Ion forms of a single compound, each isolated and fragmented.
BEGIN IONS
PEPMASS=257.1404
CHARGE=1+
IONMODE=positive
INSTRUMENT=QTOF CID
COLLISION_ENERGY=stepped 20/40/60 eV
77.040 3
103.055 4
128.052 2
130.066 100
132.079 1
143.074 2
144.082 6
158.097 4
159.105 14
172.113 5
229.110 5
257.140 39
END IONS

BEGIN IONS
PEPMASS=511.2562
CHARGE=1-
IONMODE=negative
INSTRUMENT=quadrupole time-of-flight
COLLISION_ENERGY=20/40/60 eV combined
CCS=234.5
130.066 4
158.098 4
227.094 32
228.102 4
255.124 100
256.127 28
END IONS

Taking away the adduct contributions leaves 256.1331 from 257.1404 as [M+H]+, 256.1317 from 511.2562 as [2M-H]-.
Question: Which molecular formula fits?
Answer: C14H16N4O
Question: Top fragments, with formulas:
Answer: from the [2M-H]- precursor, 255.124 C14H15N4O-; 227.094 C12H11N4O-; 158.098 C11H12N-; 130.066 C9H8N-
Question: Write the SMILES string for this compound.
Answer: O=c1nc(CN2CC3(CCC3)c3ccccc32)[nH][nH]1
